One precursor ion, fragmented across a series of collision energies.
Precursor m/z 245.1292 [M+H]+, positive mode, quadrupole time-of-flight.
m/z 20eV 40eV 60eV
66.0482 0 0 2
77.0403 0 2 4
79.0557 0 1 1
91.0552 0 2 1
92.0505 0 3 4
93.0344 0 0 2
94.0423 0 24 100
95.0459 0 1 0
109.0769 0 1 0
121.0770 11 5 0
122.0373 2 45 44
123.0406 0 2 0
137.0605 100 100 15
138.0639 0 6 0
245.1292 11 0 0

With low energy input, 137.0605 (C8H9O2+) is the prominent product ion; with high energy input, 94.0423 (C6H6O+) is.
What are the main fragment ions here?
137.0605 C8H9O2+, 122.0373 C7H6O2+, 121.0770 C7H9N2+, 94.0423 C6H6O+
Molecular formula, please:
C14H16N2O2
Name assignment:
2-methoxy-5-{[(5-methylpyridin-2-yl)amino]methyl}phenol
Give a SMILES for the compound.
COc1ccc(CNc2ccc(C)cn2)cc1O
